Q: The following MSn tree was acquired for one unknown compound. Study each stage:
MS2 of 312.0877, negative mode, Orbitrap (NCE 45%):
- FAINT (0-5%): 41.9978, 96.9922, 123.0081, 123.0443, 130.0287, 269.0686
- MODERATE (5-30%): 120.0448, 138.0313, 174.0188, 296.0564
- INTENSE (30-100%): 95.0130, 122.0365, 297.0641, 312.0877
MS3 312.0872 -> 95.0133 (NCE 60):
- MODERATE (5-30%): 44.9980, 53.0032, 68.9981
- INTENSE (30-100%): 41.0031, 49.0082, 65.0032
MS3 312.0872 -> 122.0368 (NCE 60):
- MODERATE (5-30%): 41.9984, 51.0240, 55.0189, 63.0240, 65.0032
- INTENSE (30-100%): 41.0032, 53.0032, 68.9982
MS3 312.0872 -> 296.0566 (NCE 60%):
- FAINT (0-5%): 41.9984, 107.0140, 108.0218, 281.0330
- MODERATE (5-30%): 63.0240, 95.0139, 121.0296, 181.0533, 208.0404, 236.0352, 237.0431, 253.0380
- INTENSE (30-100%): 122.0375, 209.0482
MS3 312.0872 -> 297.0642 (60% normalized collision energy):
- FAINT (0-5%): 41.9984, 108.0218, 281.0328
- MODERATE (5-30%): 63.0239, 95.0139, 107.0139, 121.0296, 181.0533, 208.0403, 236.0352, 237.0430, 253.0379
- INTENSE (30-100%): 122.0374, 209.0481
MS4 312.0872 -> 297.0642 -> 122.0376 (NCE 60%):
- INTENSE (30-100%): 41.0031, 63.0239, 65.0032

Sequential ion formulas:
C17H14NO5- -(C10H8NO3)-> C7H6O2-
C17H14NO5- -(CH4)-> C16H10NO5-
C17H14NO5- -(CH3)-> C16H11NO5- -(C9H5NO3)-> C7H6O2-
{"adduct": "[M-H]-", "formula": "C17H15NO5", "class": "Organoheterocyclic compounds / Isocoumarans", "smiles": "C1(=O)OCc2cc(NC(=O)c3cc(OC)cc(OC)c3)ccc21"}
